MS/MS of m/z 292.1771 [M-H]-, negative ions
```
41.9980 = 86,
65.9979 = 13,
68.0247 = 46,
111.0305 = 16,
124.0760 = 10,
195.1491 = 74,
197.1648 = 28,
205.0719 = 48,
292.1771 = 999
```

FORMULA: C14H23N5O2
PRECURSOR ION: C14H22N5O2-
SMILES: CC(C)C(C)NC(=O)C1CCN(C(=O)c2cn[nH]n2)CC1
INSTRUMENT: Orbitrap ID-X
COLLISION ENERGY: merged NCE 20/45/60
